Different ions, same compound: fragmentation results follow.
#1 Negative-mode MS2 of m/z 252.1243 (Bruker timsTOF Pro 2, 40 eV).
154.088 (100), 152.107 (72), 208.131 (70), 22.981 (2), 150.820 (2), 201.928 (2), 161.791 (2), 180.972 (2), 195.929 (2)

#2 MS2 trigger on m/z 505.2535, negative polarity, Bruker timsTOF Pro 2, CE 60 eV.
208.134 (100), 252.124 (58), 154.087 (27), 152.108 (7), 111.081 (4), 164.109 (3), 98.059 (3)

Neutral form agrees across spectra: 253.1316 from 252.1243 as [M-H]-; 253.1304 from 505.2535 as [2M-H]-.
Q: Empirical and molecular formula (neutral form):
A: C13H19NO4
Q: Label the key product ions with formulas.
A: from the [2M-H]- precursor, 252.124 C13H18NO4-; 208.134 C12H18NO2-; 154.087 C8H12NO2-; 152.108 C9H14NO-; 111.081 C7H11O-
Q: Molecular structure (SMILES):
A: O=C(O)C1CCN(C(=O)C23CCCC2OCC3)C1
